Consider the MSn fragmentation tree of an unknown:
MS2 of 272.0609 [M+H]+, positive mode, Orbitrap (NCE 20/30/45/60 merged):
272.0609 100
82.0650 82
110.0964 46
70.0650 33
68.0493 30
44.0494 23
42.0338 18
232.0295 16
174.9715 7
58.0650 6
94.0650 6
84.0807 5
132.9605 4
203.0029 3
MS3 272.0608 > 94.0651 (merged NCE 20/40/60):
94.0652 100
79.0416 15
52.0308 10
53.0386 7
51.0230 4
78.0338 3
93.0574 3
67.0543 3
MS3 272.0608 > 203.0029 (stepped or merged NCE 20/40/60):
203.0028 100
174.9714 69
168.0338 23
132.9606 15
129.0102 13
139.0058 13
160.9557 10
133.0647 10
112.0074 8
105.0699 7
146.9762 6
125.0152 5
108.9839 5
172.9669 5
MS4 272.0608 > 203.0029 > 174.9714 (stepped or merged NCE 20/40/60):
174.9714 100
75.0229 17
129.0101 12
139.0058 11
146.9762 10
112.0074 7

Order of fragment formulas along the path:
C13H16Cl2NO+ -(C7H8Cl2O)-> C6H8N+
C13H16Cl2NO+ -(C4H7N)-> C9H9Cl2O+ -(C2H4)-> C7H5Cl2O+
{"formula": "C13H15Cl2NO", "smiles": "C#CCN(C)CCCOc1ccc(Cl)cc1Cl", "name": "Clorgiline"}
